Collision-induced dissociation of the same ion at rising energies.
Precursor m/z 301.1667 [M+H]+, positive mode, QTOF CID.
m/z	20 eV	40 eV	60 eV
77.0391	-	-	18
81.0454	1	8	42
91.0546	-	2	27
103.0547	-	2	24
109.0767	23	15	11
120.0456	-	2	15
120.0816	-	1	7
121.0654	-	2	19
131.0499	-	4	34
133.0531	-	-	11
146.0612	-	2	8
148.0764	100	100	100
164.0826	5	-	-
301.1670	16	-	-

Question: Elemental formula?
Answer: C16H20N4O2
Question: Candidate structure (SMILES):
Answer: CCn1nccc1CNC(=O)C1NCCOc2ccccc21
